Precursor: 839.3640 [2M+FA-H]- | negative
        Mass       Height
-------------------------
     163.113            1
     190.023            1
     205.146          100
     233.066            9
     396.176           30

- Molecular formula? C17H22F3N7O
- Main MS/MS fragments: 396.176 C17H21F3N7O-; 233.066 C8H8F3N4O-; 205.146 C11H17N4-
- Translate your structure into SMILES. CC1c2nnc(C3CCCC3)n2CCN1C(=O)Nc1cnn(CC(F)(F)F)c1
- Instrument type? Bruker timsTOF Pro 2
- Which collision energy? 60 eV
- CCS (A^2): 278.9
